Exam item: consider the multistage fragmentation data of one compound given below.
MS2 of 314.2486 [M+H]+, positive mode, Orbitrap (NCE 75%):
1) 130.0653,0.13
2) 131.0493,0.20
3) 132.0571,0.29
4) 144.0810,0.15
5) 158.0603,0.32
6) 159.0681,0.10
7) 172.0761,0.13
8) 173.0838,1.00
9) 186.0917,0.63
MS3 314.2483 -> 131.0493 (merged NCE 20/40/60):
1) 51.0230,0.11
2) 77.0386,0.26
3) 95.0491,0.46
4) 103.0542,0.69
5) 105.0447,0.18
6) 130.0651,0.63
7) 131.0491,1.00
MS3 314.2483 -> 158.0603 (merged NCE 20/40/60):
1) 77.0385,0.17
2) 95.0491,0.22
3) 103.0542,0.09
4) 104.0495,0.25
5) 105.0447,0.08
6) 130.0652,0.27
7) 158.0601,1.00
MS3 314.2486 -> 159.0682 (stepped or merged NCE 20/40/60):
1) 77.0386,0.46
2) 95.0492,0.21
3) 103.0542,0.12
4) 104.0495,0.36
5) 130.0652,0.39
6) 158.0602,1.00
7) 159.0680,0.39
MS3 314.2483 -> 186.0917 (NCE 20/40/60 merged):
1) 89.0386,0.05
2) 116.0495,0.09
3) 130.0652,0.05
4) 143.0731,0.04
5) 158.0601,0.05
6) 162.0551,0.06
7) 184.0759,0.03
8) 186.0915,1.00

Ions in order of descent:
C21H32NO+ -(C11H24)-> C10H8NO+
C21H32NO+ -(C11H23)-> C10H9NO+
C21H32NO+ -(C9H20)-> C12H12NO+
1. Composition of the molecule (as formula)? C21H31NO
2. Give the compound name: 1-Methyl-2-undecylquinolin-4(1H)-one
3. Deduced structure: CCCCCCCCCCCc1cc(=O)c2ccccc2n1C
4. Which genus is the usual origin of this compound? Tetradium
